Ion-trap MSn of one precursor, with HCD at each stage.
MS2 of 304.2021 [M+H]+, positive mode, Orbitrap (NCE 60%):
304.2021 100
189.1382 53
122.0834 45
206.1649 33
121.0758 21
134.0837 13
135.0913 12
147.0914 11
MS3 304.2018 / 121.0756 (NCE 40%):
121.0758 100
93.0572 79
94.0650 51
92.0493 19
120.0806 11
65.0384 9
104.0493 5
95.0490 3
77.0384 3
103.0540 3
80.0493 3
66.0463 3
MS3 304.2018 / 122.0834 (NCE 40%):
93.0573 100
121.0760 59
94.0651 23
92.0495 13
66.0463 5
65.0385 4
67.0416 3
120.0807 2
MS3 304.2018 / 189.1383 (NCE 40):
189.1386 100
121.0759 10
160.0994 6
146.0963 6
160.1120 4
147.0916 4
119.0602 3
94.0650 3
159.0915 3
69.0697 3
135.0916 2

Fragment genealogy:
C17H26N3O2+, minus C10H17NO2 gives C7H9N2+
C17H26N3O2+, minus C10H16NO2 gives C7H10N2+
C17H26N3O2+, minus C5H9NO2 gives C12H17N2+
Formula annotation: C17H25N3O2. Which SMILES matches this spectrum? Cc1cc(N2CCC(CNC(=O)C3CCOC3)CC2)ccn1.
